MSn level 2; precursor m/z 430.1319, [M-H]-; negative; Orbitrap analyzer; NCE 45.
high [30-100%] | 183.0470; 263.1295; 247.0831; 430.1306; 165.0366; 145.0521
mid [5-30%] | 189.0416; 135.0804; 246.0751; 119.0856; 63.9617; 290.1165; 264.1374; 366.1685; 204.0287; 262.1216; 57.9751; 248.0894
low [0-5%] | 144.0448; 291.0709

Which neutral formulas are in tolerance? C10H20ClF6N9O (+1.9 ppm), C22H25NO6S (-2.5 ppm), C23H21ClF3N3 (+3.6 ppm); 94 CHNOPSFCl formulas within 5 ppm. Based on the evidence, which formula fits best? C22H25NO6S. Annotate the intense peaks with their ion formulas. 247.0831 C13H13NO4-; 183.0470 C9H11O2S-; 165.0366 C9H9OS-. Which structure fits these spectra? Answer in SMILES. COCCOC(=O)c1c(C)oc2ccc(NS(=O)(=O)c3c(C)cc(C)cc3C)cc12.
